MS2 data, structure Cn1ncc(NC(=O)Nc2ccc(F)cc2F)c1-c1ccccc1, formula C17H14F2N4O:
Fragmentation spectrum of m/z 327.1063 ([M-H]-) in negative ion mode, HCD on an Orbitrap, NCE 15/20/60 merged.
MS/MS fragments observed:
pic 88.019 intensité 18.6 C6H2N-
pic 108.025 intensité 16.1 C6H3FN-
pic 128.031 intensité 100.0 C6H4F2N-
